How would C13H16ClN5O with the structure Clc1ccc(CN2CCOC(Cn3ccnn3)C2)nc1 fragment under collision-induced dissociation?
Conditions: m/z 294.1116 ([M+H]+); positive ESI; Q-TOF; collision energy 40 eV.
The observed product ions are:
# ProductMz,Intensity,Ion
84.045,6,C4H6NO+
90.034,11,C6H4N+
99.000,7,
99.068,5,
117.058,4,C8H7N+
126.011,100,C6H5ClN+
140.026,9,C7H7ClN+
141.031,5,
152.026,4,C8H7ClN+
169.053,7,C8H10ClN2+
